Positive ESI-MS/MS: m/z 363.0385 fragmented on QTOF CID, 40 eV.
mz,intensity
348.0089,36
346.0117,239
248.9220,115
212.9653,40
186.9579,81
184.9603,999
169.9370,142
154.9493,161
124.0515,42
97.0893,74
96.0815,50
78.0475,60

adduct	[M+H]+
formula	C13H19BrN2O3S
smiles	COc1ccc(Br)c(S(=O)(=O)N2CCC(CN)CC2)c1
